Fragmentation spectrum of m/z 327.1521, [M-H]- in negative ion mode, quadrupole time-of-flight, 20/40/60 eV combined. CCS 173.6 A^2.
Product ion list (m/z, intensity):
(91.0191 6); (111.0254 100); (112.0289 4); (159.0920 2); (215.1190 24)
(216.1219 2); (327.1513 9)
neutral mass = 328.1587
precursor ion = C19H20FN2O2-
formula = C19H21FN2O2
rdbe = 10
smiles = C(Cc1c[nH]c2ccccc12)NCC(O)COc1ccc(F)cc1
